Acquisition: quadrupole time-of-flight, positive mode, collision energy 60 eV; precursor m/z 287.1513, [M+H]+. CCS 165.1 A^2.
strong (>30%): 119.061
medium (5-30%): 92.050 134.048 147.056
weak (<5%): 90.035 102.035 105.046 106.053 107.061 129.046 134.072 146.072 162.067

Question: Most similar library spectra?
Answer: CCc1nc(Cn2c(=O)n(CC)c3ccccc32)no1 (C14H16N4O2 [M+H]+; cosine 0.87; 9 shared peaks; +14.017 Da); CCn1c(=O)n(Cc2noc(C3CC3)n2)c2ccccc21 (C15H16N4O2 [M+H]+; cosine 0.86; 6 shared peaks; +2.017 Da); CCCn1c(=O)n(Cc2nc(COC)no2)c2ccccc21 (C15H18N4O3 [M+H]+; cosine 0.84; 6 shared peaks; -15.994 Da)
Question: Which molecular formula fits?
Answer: C15H18N4O2
Question: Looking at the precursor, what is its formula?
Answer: C15H19N4O2+
Question: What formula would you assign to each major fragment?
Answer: 147.056 C8H7N2O+, 134.048 C7H6N2O+, 119.061 C7H7N2+
Question: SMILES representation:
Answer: CCCn1c(=O)n(Cc2noc(CC)n2)c2ccccc21
